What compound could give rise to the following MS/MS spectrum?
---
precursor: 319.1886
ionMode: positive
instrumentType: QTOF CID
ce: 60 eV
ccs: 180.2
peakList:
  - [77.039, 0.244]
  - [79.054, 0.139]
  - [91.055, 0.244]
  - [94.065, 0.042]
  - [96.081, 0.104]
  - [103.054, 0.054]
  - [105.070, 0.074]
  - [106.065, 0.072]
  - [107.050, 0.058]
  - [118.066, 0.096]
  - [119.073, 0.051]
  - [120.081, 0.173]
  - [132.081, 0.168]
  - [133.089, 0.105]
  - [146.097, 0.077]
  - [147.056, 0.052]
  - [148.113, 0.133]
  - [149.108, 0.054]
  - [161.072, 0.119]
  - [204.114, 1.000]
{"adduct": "[M+H]+", "formula": "C15H22N6O2", "smiles": "CCc1nnc(C(C)N2CCCC(c3cc(C(N)=O)[nH]n3)C2)o1", "name": "3-{1-[1-(5-ethyl-1,3,4-oxadiazol-2-yl)ethyl]piperidin-3-yl}-1H-pyrazole-5-carboxamide"}
